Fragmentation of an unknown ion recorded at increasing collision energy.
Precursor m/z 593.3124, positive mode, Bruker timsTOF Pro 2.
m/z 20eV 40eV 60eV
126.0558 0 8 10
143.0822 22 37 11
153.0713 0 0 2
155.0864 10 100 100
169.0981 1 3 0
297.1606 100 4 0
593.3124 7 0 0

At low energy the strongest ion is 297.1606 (C18H21N2O2+), but at high energy 155.0864 (C12H11+) outgrows it.
Which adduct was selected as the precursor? [2M+H]+
Major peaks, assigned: 297.1606 C18H21N2O2+, 155.0864 C12H11+, 143.0822 C6H11N2O2+, 126.0558 C6H8NO2+
Which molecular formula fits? C18H20N2O2
Molecular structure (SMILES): CC(NC(=O)C1CCNC(=O)C1)c1cccc2ccccc12
